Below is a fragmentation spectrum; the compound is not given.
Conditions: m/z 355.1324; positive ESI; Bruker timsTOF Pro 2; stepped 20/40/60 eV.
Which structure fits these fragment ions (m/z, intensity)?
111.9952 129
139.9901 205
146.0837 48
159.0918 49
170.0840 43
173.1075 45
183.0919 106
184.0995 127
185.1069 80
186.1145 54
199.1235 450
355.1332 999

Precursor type [M+H]+; M(neutral) = 355.1324 - 1.0073 = 354.1251 Da.
Elemental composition C19H19ClN4O (+1.1 ppm, RDBE 12), picked from 91 formulas within 10 ppm.
Fragment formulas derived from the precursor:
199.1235 C13H15N2+, loss of C6H5ClN2O
186.1145 C12H14N2+, loss of C7H6ClN2O
185.1069 C12H13N2+, loss of C7H7ClN2O
184.0995 C12H12N2+, loss of C7H8ClN2O
183.0919 C12H11N2+, loss of C7H9ClN2O
139.9901 C6H3ClNO+, loss of C13H17N3
111.9952 C5H3ClN+, loss of C14H17N3O
Structure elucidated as Cc1ccc2[nH]c(C3CCCN(C(=O)c4ccncc4Cl)C3)nc2c1; its formula is C19H19ClN4O.
Mirror-image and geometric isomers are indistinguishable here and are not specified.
